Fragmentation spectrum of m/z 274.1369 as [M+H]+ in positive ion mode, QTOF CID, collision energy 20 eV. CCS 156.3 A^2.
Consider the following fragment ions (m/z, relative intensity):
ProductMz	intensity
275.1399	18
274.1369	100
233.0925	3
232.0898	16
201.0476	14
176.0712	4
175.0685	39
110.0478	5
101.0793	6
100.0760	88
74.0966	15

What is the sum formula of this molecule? C12H17F2N3O2
Assigned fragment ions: 232.0898 C9H12F2N3O2+; 175.0685 C7H9F2N2O+; 100.0760 C5H10NO+
What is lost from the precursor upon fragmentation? C3H6 (propene) to 232.0898
Structure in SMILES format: C(=O)(Nc1cccnc1OCC(F)F)N(C)C(C)C
